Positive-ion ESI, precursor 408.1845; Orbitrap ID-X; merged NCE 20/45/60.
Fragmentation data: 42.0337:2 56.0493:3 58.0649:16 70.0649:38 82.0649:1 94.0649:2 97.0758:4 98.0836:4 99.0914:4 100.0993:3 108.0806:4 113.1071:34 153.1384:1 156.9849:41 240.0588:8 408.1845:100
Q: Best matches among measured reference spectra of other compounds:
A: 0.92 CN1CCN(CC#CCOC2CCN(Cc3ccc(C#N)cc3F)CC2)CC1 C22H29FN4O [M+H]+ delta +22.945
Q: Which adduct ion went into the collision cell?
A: [M+H]+
Q: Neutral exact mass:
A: 407.1776
Q: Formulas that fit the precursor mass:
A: C21H27ClFN3O2 (-0.9 ppm), C11H27F2N7O5S (+2.4 ppm), C18H28ClF2N3O3 (-3.7 ppm), C15H31F2NO7S (-4.2 ppm); 54 CHNOPSFCl formulas within 5 ppm
Q: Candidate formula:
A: C21H27ClFN3O2
Q: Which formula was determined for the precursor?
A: C21H28ClFN3O2+
Q: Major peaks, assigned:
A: 156.9849 C7H3ClFO+, 113.1071 C6H13N2+, 70.0649 C4H8N+
Q: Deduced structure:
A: C1CN(CC#CCOC2CCN(C(=O)c3c(F)cccc3Cl)CC2)CCN1C
